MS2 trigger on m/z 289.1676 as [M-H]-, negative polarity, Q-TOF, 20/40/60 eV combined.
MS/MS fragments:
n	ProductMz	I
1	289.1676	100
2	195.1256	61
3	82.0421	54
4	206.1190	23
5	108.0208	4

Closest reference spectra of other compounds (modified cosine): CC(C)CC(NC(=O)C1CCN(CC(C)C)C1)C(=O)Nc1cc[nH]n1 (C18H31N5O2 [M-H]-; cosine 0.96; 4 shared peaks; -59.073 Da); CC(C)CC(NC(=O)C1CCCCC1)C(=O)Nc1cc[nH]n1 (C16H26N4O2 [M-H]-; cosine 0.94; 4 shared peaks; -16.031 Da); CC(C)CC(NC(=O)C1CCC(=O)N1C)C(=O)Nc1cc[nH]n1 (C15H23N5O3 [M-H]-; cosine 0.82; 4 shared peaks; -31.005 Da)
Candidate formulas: C15H22N4O2 (+2.1 ppm), C15H30OS2 (+3.7 ppm), C14H27ClN2O2 (-4.2 ppm), C10H23ClN8 (+5.0 ppm), C10H22F4N4O (+6.6 ppm); 11 CHNOPSFCl formulas within 10 ppm
Which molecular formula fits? C15H22N4O2
Annotated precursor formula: C15H21N4O2-
Substructures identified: amide; pyrazole
Identify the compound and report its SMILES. CC(C)CC(NC(=O)C1CC=CC1)C(=O)Nc1cc[nH]n1
